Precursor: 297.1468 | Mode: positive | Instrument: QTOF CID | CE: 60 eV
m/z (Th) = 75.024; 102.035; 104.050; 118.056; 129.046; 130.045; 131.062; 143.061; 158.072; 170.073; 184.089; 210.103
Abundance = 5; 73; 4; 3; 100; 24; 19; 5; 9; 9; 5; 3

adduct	[M+H]+
neutral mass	296.1386
precursor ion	C15H17N6O+
fragments	210.103 C13H12N3+, 184.089 C11H10N3+, 170.073 C10H8N3+, 158.072 C9H8N3+, 143.061 C9H7N2+, 131.062 C8H7N2+, 129.046 C8H5N2+
formula	C15H16N6O
rdbe	11
groups	alcohol, aniline nitrogen, benzene ring, pyrrolidine
name	1-(quinoxalin-2-yl)-3-[(1H-1,2,3-triazol-1-yl)methyl]pyrrolidin-3-ol
smiles	OC1(Cn2ccnn2)CCN(c2cnc3ccccc3n2)C1
